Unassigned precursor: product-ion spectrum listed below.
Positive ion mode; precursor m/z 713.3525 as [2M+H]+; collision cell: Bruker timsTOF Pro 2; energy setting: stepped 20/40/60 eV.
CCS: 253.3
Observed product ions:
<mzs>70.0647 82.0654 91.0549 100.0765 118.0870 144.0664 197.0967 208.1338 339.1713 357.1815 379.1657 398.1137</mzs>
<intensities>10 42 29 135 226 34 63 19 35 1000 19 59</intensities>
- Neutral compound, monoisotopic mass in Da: 356.1736
- Annotate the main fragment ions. 357.1815 C20H25N2O4+, 339.1713 C20H23N2O3+, 197.0967 C14H13O+, 144.0664 C6H10NO3+, 118.0870 C5H12NO2+, 100.0765 C5H10NO+, 82.0654 C5H8N+
- State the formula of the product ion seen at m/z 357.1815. C20H25N2O4+
- What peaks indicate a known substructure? 91.0549 = benzyl/tropylium
- Anyone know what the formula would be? C20H24N2O4
- What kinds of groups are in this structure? alcohol, urea, benzene ring, pyrrolidine
- Structure, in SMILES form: O=C(NCc1cccc(OCc2ccccc2)c1)N1CCC(O)(CO)C1
